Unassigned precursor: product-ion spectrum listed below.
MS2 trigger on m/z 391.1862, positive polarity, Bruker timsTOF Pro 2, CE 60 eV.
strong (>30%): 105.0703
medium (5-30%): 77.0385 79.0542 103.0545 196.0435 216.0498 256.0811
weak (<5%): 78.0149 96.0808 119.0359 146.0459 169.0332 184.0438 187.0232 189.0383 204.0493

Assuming [M+H]+, subtracting the adduct gives 391.1862 - 1.0073 = 390.1789 Da for the neutral.
105 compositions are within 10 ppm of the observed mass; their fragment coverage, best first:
C18H28F2N2O3S +0.1 ppm, 100%
C16H22F4N6O -0.5 ppm, 100%
C19H21F3N6 +2.4 ppm, 100%
C21H27FN2O2S +3.1 ppm, 100%
Fragment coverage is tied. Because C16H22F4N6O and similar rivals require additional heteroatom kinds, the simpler C19H21F3N6 is chosen (+2.4 ppm; RDBE 11).
Fragment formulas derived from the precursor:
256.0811 C10H9F3N5+, loss of C9H13N
216.0498 C7H5F3N5+, loss of C12H17N
196.0435 C7H4F2N5+, loss of C12H18FN
105.0703 C8H9+, loss of C11H13F3N6
103.0545 C8H7+, loss of C11H15F3N6
79.0542 C6H7+, loss of C13H15F3N6
77.0385 C6H5+, loss of C13H17F3N6; phenyl
Substructures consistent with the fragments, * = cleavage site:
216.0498 *CNc1nc(C(F)(F)F)nc2[nH]cnc12
105.0703 *CCc1ccccc1
103.0545 *CCc1ccccc1
79.0542 *c1ccccc1
Match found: C19H21F3N6 / FC(F)(F)c1nc(NCC2CCN(CCc3ccccc3)C2)c2nc[nH]c2n1
